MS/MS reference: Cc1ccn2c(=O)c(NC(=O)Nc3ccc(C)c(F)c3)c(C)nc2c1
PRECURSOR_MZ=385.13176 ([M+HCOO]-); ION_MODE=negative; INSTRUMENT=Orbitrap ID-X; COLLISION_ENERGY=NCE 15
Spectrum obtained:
188.08195 100
214.06120 48 C11H8N3O2-
339.12515 33 C18H16FN4O2-
44.99765 8
124.05613 6 C7H7FN-
